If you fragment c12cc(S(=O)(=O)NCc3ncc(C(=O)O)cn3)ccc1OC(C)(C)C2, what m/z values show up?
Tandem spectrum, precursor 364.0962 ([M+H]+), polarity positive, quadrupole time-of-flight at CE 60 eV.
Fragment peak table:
Peak,m/z,Relative %
1,77.0395,15
2,79.0549,9
3,91.0552,100
4,93.0710,10
5,103.0550,17
6,104.0629,18
7,107.0501,21
8,115.0552,11
9,117.0708,37
10,119.0863,30
11,121.0656,8
12,128.0623,11
13,131.0498,9
14,132.0579,25
15,147.0813,29
16,163.0763,20
